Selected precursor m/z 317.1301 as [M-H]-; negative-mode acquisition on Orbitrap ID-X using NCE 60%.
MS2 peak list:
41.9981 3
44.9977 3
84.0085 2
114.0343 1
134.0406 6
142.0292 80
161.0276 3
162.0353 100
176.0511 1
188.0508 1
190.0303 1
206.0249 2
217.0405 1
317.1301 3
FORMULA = C17H19FN2O3
PRECURSOR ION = C17H18FN2O3-
FRAGMENTS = 142.0292 C9H4NO-, 134.0406 C8H5FN-, 41.9981 CNO-
SMILES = CCC1(C)COCCN1C(=O)c1cc(=O)[nH]c2ccc(F)cc12
